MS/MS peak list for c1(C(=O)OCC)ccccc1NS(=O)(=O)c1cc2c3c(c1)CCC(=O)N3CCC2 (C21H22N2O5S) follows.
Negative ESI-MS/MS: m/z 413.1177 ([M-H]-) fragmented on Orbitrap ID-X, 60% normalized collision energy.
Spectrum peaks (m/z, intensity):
dominant	341.095 [C18H17N2O3S-], 277.134, 92.050 [C6H6N-]
intermediate	275.117, 249.103, 136.040 [C7H6NO2-]
